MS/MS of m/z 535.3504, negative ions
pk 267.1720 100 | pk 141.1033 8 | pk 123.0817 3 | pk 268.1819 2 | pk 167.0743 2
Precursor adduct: [2M-H]-
So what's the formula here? C14H24N2O3
Major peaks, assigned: 267.1720 C14H23N2O3-, 141.1033 C7H13N2O-, 123.0817 C8H11O-
SMILES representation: CN1CCN(C(=O)CC2(CC(=O)O)CCCC2)CC1
Library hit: 2-{1-[2-(4-methylpiperazin-1-yl)-2-oxoethyl]cyclopentyl}acetic acid
Instrument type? Bruker timsTOF Pro 2
Which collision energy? 20/40/60 eV combined
Collision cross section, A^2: 231.2
